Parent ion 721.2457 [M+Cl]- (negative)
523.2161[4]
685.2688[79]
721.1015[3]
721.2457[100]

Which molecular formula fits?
C32H46O16
MS2 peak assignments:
685.2688 C32H45O16-
Calc. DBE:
10
Name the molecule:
Secoisolariciresinol diglucoside
Candidate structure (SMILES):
COc1cc(CC(COC2OC(CO)C(O)C(O)C2O)C(COC2OC(CO)C(O)C(O)C2O)Cc2ccc(O)c(OC)c2)ccc1O
Anyone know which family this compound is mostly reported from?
Linaceae
Which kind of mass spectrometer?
Orbitrap ID-X
Collision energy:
NCE 20
